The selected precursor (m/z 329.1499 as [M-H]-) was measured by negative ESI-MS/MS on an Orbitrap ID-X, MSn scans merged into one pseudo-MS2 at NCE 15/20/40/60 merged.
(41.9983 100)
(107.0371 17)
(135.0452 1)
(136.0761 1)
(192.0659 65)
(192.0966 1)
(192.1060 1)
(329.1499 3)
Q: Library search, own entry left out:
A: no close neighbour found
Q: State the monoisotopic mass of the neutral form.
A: 330.1580
Q: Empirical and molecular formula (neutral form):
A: C18H22N2O4
Q: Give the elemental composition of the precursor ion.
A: C18H21N2O4-
Q: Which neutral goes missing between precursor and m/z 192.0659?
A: C8H11NO
Q: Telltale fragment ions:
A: 41.9983 = cyanate
Q: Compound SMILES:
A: CCOc1ccc(NC(=O)NCC2(O)CCCc3occc32)cc1
